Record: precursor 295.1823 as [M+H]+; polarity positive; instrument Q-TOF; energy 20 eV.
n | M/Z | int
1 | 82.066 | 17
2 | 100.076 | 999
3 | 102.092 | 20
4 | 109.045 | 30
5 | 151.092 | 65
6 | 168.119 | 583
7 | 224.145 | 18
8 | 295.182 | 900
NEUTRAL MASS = 294.1744
FORMULA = C16H23FN2O2
DIAGNOSTIC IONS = 109.045 = fluorobenzyl
SMILES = CC1OCCNC1C(=O)NCC(C)(C)c1ccccc1F
